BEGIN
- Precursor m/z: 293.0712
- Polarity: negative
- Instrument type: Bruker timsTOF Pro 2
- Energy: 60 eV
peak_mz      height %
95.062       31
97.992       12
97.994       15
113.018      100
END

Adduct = [M-H]-
Formula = C12H14N4O3S
Precursor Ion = C12H13N4O3S-
Smiles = Cc1cc(C)n(CC(=O)NCc2nc(C(=O)O)cs2)n1
